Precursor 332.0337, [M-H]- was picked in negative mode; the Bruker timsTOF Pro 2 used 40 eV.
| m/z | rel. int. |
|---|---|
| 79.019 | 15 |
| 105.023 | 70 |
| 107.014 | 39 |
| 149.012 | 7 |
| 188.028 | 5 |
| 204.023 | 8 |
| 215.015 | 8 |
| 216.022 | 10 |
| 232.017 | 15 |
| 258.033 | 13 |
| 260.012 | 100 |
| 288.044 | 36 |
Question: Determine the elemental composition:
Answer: C16H12ClNO5
Question: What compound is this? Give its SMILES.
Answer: N(C(=O)c1ccc2c(c1)OCCO2)c1cc(Cl)ccc1C(=O)O
